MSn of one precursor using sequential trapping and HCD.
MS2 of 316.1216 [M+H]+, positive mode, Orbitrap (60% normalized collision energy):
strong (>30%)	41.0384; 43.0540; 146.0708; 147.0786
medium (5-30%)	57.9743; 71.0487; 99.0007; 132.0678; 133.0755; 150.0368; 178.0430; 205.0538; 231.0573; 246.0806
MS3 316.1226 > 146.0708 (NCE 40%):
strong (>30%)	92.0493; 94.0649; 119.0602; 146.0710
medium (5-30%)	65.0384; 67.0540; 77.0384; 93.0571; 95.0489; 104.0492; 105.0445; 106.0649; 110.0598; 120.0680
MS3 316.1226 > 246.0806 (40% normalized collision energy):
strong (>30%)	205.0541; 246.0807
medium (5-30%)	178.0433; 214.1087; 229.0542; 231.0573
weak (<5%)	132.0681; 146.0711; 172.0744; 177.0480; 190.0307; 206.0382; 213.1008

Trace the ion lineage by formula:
C15H18N5OS+ -(C4H6O)-> C11H12N5S+
1. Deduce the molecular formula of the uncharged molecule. C15H17N5OS
2. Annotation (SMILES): Cc1cc(-c2nn3c(C)nnc3s2)ccc1NC(=O)C(C)C
3. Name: 2-methyl-N-[2-methyl-4-(3-methyl[1,2,4]triazolo[3,4-b][1,3,4]thiadiazol-6-yl)phenyl]propanamide
